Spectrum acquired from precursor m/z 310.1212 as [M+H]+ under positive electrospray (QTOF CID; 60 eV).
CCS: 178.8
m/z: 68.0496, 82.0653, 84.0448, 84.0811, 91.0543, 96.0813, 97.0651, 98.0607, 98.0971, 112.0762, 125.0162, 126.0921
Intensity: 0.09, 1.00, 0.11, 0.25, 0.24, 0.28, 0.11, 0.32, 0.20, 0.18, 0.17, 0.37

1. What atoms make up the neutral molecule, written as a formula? C16H20ClNO3
2. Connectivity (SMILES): c1cc(Cl)cc(C)c1OCC(=O)N1CCC2(CCOC2)C1
